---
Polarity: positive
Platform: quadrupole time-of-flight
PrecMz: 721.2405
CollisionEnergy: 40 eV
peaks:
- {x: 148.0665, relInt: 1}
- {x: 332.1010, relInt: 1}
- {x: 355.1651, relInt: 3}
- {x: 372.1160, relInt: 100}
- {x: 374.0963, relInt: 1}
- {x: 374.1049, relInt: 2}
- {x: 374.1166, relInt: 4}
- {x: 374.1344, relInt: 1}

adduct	[2M+Na]+
formula	C14H21F2N3O3S
rdbe	5
smiles	Cc1ccc(C)c(S(=O)(=O)NCCNC(=O)N(C)CC(F)F)c1
